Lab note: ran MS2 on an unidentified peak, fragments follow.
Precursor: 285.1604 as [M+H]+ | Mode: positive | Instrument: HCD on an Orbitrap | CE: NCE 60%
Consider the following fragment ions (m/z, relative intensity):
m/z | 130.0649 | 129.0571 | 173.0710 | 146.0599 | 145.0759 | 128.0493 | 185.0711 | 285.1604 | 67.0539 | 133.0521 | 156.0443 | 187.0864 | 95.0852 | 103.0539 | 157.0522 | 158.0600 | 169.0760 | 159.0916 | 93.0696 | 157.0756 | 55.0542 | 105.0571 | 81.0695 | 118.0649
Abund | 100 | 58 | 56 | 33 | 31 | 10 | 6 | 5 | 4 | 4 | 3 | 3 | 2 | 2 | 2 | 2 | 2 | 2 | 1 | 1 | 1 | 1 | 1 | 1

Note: [M+H]+ assumed; M = 285.1604 - 1.0073 = 284.1531 Da.
The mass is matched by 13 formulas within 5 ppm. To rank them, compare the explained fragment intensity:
C17H20N2O2 +2.3 ppm, 100%
C8H22FN6O2P +1.9 ppm, 80%
C10H20N8S -0.1 ppm, 63%
C7H18F2N8O2 +3.7 ppm, 59%
Looks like C17H20N2O2 is the answer: fragments fit, +2.3 ppm, RDBE 9.
Fragment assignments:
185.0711 C11H9N2O+, loss of C6H12O
173.0710 C10H9N2O+, loss of C7H12O
145.0759 C9H9N2+, loss of C8H12O2
130.0649 C9H8N+, loss of C8H13NO2
129.0571 C9H7N+, loss of C8H14NO2
128.0493 C9H6N+, loss of C8H15NO2
67.0539 C5H7+, loss of C12H14N2O2
Proposed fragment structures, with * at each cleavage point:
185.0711 *CNC(=O)c1ccnc2ccccc12
173.0710 *NC(=O)c1ccnc2ccccc12
130.0649 *c1ccnc2ccccc12
129.0571 *c1ccnc2ccccc12
So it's O=C(NCC1(CO)CCCC1)c1ccnc2ccccc12, which fits C17H20N2O2.
